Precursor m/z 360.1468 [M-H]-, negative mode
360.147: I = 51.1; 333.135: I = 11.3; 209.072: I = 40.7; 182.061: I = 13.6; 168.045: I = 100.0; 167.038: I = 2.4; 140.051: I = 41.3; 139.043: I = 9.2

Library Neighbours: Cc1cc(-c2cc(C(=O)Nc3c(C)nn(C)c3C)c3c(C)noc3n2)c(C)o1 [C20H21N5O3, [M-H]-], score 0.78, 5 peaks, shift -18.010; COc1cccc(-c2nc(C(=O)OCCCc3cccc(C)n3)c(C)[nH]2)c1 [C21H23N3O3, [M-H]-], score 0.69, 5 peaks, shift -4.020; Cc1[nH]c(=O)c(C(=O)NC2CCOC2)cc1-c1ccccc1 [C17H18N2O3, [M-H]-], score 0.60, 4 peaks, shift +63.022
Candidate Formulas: C13H24F4N3O2P (-0.4 ppm), C20H19N5O2 (+0.6 ppm), C17H23ClF3N3 (+2.3 ppm), C11H26F2N5O2PS (+7.7 ppm), C12H28FN3O4S2 (+9.8 ppm); 64 CHNOPSFCl formulas within 10 ppm
Formula: C20H19N5O2
Smiles: Cc1noc2nc(-c3ccccc3)cc(C(=O)NCCCn3cccn3)c12
Instrument: Bruker timsTOF Pro 2
Collision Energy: 20/40/60 eV combined
Ccs: 190.3
